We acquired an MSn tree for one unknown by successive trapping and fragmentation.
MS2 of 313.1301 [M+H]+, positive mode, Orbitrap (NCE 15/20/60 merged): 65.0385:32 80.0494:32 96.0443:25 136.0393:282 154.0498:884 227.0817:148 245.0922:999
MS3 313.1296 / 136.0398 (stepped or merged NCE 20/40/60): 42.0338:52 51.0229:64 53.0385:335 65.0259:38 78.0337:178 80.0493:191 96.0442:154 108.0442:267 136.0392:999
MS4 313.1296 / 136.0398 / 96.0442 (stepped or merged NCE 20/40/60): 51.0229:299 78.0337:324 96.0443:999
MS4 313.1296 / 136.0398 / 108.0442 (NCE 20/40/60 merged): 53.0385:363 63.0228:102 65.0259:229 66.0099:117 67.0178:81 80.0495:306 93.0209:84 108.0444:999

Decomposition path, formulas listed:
C16H17N4O3+, minus C9H11N3O gives C7H6NO2+, minus C2O gives C5H6NO+
C16H17N4O3+, minus C9H11N3O gives C7H6NO2+, minus CO gives C6H6NO+
Formula: C16H16N4O3
Smiles: c1ccc(C(=O)NCC(c2ccco2)n2cccn2)c(=O)n1C
